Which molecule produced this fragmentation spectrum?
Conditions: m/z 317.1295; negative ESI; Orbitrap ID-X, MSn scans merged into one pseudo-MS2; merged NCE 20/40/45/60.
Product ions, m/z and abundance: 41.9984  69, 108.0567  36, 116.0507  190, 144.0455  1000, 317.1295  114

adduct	[M-H]-
formula	C20H18N2O2
smiles	CC1Cc2ccccc2C1NC(=O)c1c[nH]c(=O)c2ccccc12
